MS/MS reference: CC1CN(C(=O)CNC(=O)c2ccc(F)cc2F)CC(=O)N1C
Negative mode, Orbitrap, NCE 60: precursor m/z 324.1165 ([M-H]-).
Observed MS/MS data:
41.9981 : 45% CNO-, 93.0141 : 100% C6H2F-, 113.0203 : 44% C6H3F2-, 113.0350 : 7% C4H5N2O2-, 120.0249 : 65% C7H3FN-, 150.0352 : 6%, 152.0310 : 5% C8H4F2N-
